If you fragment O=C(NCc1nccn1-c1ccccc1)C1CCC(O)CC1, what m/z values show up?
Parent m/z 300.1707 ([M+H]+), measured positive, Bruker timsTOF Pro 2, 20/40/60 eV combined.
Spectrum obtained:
157.0765,100 <C10H9N2+>|300.1712,46 <C17H22N3O2+>|81.0701,21 <C6H9+>|174.1033,19 <C10H12N3+>|130.0653,13|156.0686,12 <C10H8N2+>|79.0544,8 <C6H7+>|282.1603,8 <C17H20N3O+>|103.0544,7|77.0386,3 <C6H5+>
145.0763,3 <C9H9N2+>|116.0499,3|117.0569,2|104.0499,2 <C7H6N+>
